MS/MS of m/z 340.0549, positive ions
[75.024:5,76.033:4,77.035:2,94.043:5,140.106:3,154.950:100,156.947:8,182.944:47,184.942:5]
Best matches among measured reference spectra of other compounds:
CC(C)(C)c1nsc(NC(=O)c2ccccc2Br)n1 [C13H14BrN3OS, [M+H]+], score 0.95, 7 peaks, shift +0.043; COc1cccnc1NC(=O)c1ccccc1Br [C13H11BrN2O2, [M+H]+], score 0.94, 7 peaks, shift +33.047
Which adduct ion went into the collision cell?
[M+H]+
Give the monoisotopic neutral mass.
339.0470
Composition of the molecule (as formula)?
C15H18BrNO3
Annotation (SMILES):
O=C(O)CCC1CCCCN1C(=O)c1ccccc1Br
MS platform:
Bruker timsTOF Pro 2
CE:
60 eV
CCS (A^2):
163.0
